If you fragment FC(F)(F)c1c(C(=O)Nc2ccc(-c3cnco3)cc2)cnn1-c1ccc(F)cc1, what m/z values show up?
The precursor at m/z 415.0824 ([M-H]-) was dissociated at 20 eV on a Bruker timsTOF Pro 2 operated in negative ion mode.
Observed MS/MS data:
159.0363 : 5 [C9H4FN2-], 202.0291 : 5, 229.0393 : 100 [C10H5F4N2-], 415.0831 : 58 [C20H11F4N4O2-]
Collision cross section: 196.5
